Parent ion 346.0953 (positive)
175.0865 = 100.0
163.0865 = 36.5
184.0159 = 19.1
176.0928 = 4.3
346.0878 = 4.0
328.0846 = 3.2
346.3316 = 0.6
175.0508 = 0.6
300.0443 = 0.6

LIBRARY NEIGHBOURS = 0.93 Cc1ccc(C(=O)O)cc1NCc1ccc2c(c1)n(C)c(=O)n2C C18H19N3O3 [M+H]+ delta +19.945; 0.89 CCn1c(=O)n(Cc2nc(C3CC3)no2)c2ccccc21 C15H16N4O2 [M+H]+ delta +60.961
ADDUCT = [M+H]+
CANDIDATE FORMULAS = C17H16ClN3O3 (0.0 ppm), C8H18ClFN7O3P (-0.3 ppm), C14H17ClFN3O4 (-3.3 ppm), C14H23Cl2F2NS (-4.7 ppm); 39 CHNOPSFCl formulas within 5 ppm
FORMULA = C17H16ClN3O3
FRAGMENTS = 184.0159 C8H7ClNO2+; 175.0865 C10H11N2O+; 163.0865 C9H11N2O+
SMILES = Cn1c(=O)n(C)c2cc(CNc3ccc(Cl)c(C(=O)O)c3)ccc21
INSTRUMENT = Orbitrap ID-X
COLLISION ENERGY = 30% (normalized)
